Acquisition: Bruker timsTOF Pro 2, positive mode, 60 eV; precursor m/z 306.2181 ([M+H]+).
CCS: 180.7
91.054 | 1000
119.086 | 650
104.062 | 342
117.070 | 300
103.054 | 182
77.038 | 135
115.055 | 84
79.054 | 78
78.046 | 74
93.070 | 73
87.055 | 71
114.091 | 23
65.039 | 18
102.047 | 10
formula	C17H27N3O2
fragments	119.086 C9H11+, 104.062 C8H8+, 91.054 C7H7+
smiles	CCc1ccc(CN(C)C(=O)NCCNC(=O)C(C)C)cc1
